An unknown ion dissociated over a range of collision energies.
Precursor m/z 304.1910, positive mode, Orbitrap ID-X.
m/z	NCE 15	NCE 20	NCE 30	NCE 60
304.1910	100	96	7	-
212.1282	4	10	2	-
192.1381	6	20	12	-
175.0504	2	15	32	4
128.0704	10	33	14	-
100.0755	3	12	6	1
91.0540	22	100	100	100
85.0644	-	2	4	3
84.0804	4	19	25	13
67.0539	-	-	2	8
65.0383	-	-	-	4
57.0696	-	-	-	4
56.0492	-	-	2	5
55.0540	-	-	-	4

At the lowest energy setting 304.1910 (C18H26NO3+) is the base peak; at the highest, 91.0540 (C7H7+) is.
- Give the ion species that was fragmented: [M+H]+
- For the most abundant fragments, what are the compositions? 212.1282 C11H18NO3+, 192.1381 C12H18NO+, 128.0704 C6H10NO2+, 100.0755 C5H10NO+, 91.0540 C7H7+, 84.0804 C5H10N+
- Best-fit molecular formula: C18H25NO3
- SMILES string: c1ccccc1COC1CCN(C(=O)C2CCCOC2)CC1
